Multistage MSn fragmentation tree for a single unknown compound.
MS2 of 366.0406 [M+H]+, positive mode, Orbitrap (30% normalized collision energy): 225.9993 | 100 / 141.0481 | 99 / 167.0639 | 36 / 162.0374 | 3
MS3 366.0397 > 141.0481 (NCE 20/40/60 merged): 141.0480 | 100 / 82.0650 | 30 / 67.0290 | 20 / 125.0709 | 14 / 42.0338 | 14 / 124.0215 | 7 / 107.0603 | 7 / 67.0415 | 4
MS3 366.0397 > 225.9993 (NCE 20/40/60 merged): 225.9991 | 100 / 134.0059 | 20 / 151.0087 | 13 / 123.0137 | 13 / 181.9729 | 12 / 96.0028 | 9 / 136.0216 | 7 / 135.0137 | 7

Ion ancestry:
C15H16N3O2S3+ -(C9H7NO2S2)-> C6H9N2S+
C15H16N3O2S3+ -(C6H8N2S)-> C9H8NO2S2+
{"formula": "C15H15N3O2S3", "smiles": "Cc1cc(C)nc(SCCS(=O)(=O)c2nc3ccccc3s2)n1"}
